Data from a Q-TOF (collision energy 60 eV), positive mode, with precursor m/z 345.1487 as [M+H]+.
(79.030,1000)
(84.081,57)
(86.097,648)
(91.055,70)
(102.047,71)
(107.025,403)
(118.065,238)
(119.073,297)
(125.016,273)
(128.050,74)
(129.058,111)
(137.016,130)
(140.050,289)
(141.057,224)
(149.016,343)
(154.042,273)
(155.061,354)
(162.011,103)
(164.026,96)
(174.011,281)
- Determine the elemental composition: C18H21ClN4O
- Suggested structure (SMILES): Cc1nc(C#N)c(NCC(c2ccccc2Cl)N2CCCCC2)o1
